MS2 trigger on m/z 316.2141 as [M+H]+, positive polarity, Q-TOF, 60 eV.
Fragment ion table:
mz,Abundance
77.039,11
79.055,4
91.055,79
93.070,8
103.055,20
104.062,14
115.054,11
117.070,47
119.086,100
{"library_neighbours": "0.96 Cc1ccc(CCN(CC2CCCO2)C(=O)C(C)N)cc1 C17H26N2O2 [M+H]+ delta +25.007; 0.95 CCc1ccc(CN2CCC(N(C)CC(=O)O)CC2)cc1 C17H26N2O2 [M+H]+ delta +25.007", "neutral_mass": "315.2059", "formula": "C17H25N5O", "fragments": "119.086 C9H11+, 117.070 C9H9+, 115.054 C9H7+, 104.062 C8H8+, 103.055 C8H7+, 93.070 C7H9+, 91.055 C7H7+, 77.039 C6H5+", "smiles": "Cc1ccc(CCN(Cc2nnn(C)n2)CC2CCCO2)cc1"}
